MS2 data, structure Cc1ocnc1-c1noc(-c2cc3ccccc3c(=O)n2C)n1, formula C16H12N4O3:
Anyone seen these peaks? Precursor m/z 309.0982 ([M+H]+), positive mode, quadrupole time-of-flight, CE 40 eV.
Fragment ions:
89.039:35 103.055:7 117.034:7 130.066:4[C9H8N+] 131.050:45 143.036:3 158.061:100[C10H8NO+] 183.054:2
